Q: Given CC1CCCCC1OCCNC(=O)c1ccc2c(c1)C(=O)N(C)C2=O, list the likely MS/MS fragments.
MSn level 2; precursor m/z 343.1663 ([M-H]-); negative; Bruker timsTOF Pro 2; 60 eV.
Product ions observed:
83.050; 9% C5H7O- | 109.066; 99% C7H9O- | 111.082; 72% C7H11O- | 145.017; 44% C8H3NO2- | 160.041; 100% C9H6NO2- | 185.033; 2%
Collision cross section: 188.9
